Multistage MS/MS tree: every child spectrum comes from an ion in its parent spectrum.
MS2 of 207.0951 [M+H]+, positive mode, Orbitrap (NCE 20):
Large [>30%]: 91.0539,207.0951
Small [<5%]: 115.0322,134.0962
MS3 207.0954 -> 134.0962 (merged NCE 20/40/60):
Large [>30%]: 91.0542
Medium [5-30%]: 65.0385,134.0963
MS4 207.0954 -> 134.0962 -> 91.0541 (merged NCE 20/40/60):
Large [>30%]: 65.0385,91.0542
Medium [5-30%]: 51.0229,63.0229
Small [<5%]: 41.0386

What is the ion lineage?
C11H15N2S+ -(C2H3NS)-> C9H12N+ -(C2H5N)-> C7H7+
Formula	C11H14N2S
Smiles	CSC1=NCCN1Cc1ccccc1
